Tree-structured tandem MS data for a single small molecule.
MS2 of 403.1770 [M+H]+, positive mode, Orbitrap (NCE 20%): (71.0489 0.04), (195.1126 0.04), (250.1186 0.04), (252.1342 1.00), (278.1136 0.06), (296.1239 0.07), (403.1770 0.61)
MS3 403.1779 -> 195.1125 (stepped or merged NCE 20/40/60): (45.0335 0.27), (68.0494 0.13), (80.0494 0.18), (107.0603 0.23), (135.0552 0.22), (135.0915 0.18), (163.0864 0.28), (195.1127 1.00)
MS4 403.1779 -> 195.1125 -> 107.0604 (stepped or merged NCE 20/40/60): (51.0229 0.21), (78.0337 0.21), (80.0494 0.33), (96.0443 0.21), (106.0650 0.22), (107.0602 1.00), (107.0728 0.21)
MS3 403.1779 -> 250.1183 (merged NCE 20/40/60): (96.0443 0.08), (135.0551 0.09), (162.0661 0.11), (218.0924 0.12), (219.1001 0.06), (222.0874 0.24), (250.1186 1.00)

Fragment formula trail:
C20H24FN4O4+ -(C8H8FNO)-> C12H16N3O3+
1. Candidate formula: C20H23FN4O4
2. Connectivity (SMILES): COCCCn1c(C(=O)Nc2ccc(C)c(F)c2)cc2c(=O)n(C)c(=O)n(C)c21
